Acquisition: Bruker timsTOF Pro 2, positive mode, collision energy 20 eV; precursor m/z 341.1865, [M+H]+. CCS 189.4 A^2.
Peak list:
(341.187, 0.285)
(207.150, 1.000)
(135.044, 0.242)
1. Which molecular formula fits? C20H24N2O3
2. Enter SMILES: Cc1ccc(C(=O)N2CCN(CCOc3ccccc3)CC2)c(O)c1
3. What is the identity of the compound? 5-methyl-2-[4-(2-phenoxyethyl)piperazine-1-carbonyl]phenol
